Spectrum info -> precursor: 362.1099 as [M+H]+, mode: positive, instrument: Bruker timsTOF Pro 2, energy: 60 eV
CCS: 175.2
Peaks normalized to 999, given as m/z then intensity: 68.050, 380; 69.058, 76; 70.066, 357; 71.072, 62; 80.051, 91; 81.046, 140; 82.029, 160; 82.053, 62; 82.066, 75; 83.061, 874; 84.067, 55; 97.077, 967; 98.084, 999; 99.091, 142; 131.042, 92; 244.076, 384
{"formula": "C13H17F2N5O3S", "smiles": "O=S(=O)(Cc1ccon1)N1CCN(Cc2nccn2C(F)F)CC1"}
